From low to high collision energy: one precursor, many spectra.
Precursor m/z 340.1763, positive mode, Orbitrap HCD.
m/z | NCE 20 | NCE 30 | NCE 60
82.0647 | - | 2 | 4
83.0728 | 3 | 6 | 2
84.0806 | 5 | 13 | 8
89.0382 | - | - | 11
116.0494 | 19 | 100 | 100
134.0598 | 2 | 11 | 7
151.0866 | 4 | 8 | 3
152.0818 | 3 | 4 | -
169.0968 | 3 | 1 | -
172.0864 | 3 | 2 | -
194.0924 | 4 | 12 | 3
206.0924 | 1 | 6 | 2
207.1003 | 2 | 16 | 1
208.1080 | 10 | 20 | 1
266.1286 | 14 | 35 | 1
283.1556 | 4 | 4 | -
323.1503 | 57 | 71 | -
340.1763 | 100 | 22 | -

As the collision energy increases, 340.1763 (C18H22N5O2+) gives way to 116.0494 (C8H6N+) as the dominant ion.
adduct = [M+H]+
formula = C18H21N5O2
class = Benzonitriles
name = Alogliptin
smiles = c1(Cn2c(N3CCCC(N)C3)cc(=O)n(C)c2=O)ccccc1C#N
